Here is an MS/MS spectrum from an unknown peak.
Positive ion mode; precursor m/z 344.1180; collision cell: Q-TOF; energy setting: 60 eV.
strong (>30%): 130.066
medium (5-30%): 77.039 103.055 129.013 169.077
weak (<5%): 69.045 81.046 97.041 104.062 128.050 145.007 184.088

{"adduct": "[M+H]+", "formula": "C16H17N5O2S", "smiles": "Cn1cc(S(=O)(=O)N2CC(n3ccnc3)Cc3ccccc32)cn1", "name": "3-(1H-imidazol-1-yl)-1-[(1-methyl-1H-pyrazol-4-yl)sulfonyl]-1,2,3,4-tetrahydroquinoline"}
